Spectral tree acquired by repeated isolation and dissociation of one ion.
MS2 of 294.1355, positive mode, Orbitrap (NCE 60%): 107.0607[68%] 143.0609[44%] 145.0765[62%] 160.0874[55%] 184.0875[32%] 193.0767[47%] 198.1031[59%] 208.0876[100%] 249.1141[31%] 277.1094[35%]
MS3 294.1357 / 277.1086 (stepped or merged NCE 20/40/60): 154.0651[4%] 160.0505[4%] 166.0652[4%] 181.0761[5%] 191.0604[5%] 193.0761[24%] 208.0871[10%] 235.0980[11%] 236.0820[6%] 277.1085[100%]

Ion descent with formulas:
C16H16N5O+, minus H3N gives C16H13N4O+
{"adduct": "[M+H]+", "formula": "C16H15N5O", "smiles": "Cc1ccc2ncnc(N3Cc4nc(C)[nH]c(=O)c4C3)c2c1"}
